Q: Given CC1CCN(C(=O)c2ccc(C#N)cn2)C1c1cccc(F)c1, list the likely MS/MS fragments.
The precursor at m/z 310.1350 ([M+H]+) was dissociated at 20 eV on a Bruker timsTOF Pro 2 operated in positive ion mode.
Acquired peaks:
Large (>30%): 148.0508	160.0510	163.0921 | Medium (5-30%): 131.0243	135.0611 | Small (<5%): 103.0288	109.0450	310.1361
